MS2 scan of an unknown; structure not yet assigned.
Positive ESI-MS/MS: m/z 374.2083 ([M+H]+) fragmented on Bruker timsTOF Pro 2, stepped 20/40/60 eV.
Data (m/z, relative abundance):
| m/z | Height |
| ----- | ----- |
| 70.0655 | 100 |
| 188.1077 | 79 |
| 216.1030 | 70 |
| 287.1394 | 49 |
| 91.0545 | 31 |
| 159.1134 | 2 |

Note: [M+H]+ assumed; M = 374.2083 - 1.0073 = 373.2010 Da.
Accurate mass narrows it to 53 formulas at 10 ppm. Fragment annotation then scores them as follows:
C13H27N9O2S +0.5 ppm, 100%
C20H27N3O4 +2.3 ppm, 100%
C18H24FN7O -4.3 ppm, 100%
C20H27F4NO -5.0 ppm, 99%
C13H24FN9O3 +6.5 ppm, 100%
Tied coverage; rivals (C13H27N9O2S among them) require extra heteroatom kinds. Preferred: C20H27N3O4, +2.3 ppm, RDBE 9.
Working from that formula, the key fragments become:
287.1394 C16H19N2O3+, loss of morpholine (C4H9NO)
216.1030 C13H14NO2+, loss of C7H14N2O2
188.1077 C12H14NO+, loss of C8H14N2O3
91.0545 C7H7+, loss of C13H21N3O4; benzyl/tropylium
70.0655 C4H8N+, loss of C16H20N2O4; pyrrolinium (proline/pyrrolidine immonium)
Bond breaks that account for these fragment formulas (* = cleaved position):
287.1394 *C(=O)CN(C)C(=O)C1CCCN1C(=O)Cc1ccccc1
216.1030 *C(=O)C1CCCN1C(=O)Cc1ccccc1
188.1077 *C1CCCN1C(=O)Cc1ccccc1
91.0545 *Cc1ccccc1
Answer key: N-methyl-N-[2-(morpholin-4-yl)-2-oxoethyl]-1-(2-phenylacetyl)pyrrolidine-2-carboxamide (C20H27N3O4); SMILES CN(CC(=O)N1CCOCC1)C(=O)C1CCCN1C(=O)Cc1ccccc1
